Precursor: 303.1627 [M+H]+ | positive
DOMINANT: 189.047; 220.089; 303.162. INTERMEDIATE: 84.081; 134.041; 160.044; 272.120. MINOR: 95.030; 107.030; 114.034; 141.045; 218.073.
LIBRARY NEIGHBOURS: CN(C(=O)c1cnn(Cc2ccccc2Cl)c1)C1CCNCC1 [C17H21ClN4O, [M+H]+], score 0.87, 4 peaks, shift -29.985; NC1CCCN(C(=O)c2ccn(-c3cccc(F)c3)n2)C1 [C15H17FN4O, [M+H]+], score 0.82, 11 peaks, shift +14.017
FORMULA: C16H19FN4O
NEUTRAL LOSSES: CH5N (methylamine) to 272.120
SMILES: CN(C(=O)c1ccn(-c2ccccc2F)n1)C1CCNCC1
INSTRUMENT: Bruker timsTOF Pro 2
COLLISION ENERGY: stepped 20/40/60 eV
